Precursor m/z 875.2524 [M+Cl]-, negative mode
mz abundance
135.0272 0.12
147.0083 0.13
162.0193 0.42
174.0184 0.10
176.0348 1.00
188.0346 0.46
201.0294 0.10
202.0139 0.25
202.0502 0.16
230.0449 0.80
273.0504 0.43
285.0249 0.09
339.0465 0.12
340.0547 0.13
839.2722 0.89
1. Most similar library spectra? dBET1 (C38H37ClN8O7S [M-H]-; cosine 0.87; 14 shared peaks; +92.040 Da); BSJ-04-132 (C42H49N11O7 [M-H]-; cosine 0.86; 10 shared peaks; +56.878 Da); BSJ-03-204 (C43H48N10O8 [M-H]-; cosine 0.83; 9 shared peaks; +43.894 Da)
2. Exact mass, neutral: 840.2820
3. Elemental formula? C42H45ClN8O7S
4. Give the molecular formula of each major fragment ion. 839.2722 C42H44ClN8O7S-
5. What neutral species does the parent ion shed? ClH (hydrogen chloride) to 839.2722
6. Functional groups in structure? amide, imide, benzene ring, thiophene, aryl chloride, long alkyl chain
7. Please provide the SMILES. Cc1sc2c(c1C)C(c1ccc(Cl)cc1)=NC(CC(=O)NCCCCCCCCNC(=O)COc1cccc3c1C(=O)N(C1CCC(=O)NC1=O)C3=O)c1nnc(C)n1-2
8. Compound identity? dBET6
9. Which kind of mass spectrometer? Orbitrap ID-X
10. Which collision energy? NCE 15/20/60 merged
